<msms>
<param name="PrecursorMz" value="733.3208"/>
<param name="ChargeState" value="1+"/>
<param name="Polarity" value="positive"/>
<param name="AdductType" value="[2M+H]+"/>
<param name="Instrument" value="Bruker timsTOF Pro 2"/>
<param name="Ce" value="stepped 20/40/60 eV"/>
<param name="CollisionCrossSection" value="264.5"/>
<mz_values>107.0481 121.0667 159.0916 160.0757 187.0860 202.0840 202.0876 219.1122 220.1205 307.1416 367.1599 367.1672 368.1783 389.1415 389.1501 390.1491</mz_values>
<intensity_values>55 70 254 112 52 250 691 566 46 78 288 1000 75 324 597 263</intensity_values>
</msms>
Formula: C21H22N2O4
Rdbe: 12
Groups: ester; amide; phenol; methoxy; benzene ring; indole
Smiles: COC(=O)C(Cc1c[nH]c2ccccc12)NC(=O)CCc1ccccc1O
Name: methyl (2S)-2-[3-(2-hydroxyphenyl)propanamido]-3-(1H-indol-3-yl)propanoate
